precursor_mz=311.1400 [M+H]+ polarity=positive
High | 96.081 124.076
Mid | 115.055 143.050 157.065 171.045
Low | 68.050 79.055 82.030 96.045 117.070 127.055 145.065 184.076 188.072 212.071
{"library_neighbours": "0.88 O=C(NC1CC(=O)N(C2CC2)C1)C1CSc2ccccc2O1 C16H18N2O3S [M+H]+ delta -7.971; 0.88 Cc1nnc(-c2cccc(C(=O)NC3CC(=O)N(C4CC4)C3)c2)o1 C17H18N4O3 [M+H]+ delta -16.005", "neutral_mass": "310.1317", "formula": "C18H18N2O3", "fragments": "171.045 C11H7O2+, 143.050 C10H7O+, 124.076 C7H10NO+, 115.055 C9H7+, 96.081 C6H10N+", "smiles": "O=C(NC1CC(=O)N(C2CC2)C1)c1cccc(-c2ccoc2)c1", "instrument": "Bruker timsTOF Pro 2", "collision_energy": "40 eV", "ccs": "178.6"}
